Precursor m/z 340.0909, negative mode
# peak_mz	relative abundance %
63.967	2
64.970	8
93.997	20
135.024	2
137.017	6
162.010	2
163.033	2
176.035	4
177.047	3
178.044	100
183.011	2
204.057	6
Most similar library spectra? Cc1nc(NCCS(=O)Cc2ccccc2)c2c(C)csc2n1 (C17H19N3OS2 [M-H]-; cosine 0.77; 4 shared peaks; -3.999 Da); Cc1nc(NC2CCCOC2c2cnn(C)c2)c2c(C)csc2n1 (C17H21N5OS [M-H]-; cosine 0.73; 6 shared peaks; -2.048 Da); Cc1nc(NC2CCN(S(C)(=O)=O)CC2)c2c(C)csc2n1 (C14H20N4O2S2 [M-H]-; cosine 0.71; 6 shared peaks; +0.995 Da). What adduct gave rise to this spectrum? [M-H]-. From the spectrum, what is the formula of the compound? C13H19N5O2S2. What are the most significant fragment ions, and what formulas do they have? 178.044 C8H8N3S-; 93.997 CH4NO2S-; 64.970 HO2S-. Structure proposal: c1(C)csc2nc(C)nc(N3CCN(S(=O)(=O)NC)CC3)c12. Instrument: Bruker timsTOF Pro 2. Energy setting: 60 eV. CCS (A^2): 183.2.
